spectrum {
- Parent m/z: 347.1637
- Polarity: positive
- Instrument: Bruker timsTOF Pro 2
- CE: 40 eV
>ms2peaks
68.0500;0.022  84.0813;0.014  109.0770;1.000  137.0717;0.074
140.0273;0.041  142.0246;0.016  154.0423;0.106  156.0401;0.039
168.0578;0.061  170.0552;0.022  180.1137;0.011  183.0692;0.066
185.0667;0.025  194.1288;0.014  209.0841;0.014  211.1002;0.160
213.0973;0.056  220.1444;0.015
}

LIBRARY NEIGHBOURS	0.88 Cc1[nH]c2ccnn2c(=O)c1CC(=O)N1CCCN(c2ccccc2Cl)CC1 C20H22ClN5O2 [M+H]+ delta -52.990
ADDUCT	[M+H]+
NEUTRAL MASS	346.1560
CANDIDATE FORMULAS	C18H23ClN4O (+1.1 ppm), C20H23FO4 (-4.7 ppm), C12H28Cl2N4O3 (+7.4 ppm), C19H26N2S2 (+7.7 ppm), C24H20F2 (+9.0 ppm); 65 CHNOPSFCl formulas within 10 ppm
FORMULA	C18H23ClN4O
PRECURSOR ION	C18H24ClN4O+
FRAGMENTS	211.1002 C11H16ClN2+, 183.0692 C9H12ClN2+, 168.0578 C9H11ClN+, 154.0423 C8H9ClN+, 140.0273 C7H7ClN+, 137.0717 C7H9N2O+, 109.0770 C6H9N2+
RDBE	9
SMILES	Cc1n[nH]c(C)c1CC(=O)N1CCCN(c2ccccc2Cl)CC1
